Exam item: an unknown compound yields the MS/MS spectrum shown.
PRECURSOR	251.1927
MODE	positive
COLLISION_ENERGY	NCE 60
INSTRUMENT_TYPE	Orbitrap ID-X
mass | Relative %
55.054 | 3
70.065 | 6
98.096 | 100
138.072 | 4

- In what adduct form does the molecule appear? [M+H-2H2O]+
- Give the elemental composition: C13H27BN2O4
- Give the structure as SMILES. NC(CCCCB(O)O)(CCN1CCCCC1)C(=O)O
- Compound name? Arginase inhibitor 1
